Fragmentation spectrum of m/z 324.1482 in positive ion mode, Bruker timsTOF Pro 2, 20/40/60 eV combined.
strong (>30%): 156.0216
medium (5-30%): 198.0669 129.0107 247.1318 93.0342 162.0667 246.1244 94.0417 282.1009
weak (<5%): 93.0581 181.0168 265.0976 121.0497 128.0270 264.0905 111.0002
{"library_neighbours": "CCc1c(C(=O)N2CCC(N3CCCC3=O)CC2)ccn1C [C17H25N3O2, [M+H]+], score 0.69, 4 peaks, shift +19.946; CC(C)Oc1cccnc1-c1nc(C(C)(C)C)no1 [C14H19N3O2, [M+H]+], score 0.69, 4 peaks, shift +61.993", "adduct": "[M+H]+", "formula": "C16H22ClN3O2", "groups": "aniline nitrogen; benzene ring; aryl chloride", "smiles": "CC(C)Oc1c(Cl)cccc1NCc1noc(C(C)(C)C)n1", "name": "N-[(5-tert-butyl-1,2,4-oxadiazol-3-yl)methyl]-3-chloro-2-(propan-2-yloxy)aniline"}
